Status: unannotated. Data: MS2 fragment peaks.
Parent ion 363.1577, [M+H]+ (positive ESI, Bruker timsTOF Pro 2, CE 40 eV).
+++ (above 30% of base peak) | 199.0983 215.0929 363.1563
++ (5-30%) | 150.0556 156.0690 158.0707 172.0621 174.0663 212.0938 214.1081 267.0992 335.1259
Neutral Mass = 362.1491
Precursor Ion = C19H19N6O2+
Fragments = 335.1259 C17H15N6O2+; 214.1081 C11H12N5+; 212.0938 C11H10N5+; 174.0663 C9H8N3O+; 156.0690 C10H8N2+
Neutral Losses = C2H4 (ethylene) to 335.1259
Formula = C19H18N6O2
Rdbe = 14
Groups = pyridine, pyrazole
Smiles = Cc1cc(C)n(-c2ccc(-c3noc(-c4noc5c4CCCC5)n3)cn2)n1
Name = 3-{3-[6-(3,5-dimethyl-1H-pyrazol-1-yl)pyridin-3-yl]-1,2,4-oxadiazol-5-yl}-4,5,6,7-tetrahydro-1,2-benzoxazole
